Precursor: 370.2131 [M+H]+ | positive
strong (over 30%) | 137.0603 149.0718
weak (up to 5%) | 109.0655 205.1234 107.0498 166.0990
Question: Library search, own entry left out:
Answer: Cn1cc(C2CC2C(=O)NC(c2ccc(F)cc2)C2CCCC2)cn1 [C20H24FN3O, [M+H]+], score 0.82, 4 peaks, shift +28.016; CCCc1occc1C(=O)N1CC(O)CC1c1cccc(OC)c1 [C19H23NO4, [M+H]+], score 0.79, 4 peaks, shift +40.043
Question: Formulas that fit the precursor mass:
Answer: C21H27N3O3 (+1.6 ppm), C16H36ClN3S2 (+5.2 ppm), C14H32FN5OS2 (+7.0 ppm), C16H25F2N7O (-8.2 ppm), C9H24F5N9O (+9.3 ppm); 45 CHNOPSFCl formulas within 10 ppm
Question: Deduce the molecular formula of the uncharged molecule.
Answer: C21H27N3O3
Question: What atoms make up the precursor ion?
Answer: C21H28N3O3+
Question: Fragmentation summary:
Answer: 205.1234 C13H17O2+; 149.0718 C8H9N2O+; 137.0603 C8H9O2+; 109.0655 C7H9O+
Question: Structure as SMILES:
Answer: COc1ccc(CNC(=O)c2cnn3c2CCCC3)c(OC2CCCC2)c1
Question: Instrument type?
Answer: Bruker timsTOF Pro 2
Question: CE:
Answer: 40 eV
Question: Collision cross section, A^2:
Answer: 195.8
